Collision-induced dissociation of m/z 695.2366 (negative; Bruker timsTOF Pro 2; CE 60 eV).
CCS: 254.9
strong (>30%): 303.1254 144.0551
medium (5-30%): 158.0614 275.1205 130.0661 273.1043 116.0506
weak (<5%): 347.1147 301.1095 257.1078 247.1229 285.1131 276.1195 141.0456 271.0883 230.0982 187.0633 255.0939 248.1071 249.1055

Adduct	[2M-H]-
Formula	C19H16N4O3
Smiles	O=C(O)C1Cc2ccccc2CN1C(=O)c1ccc(-n2ccnn2)cc1
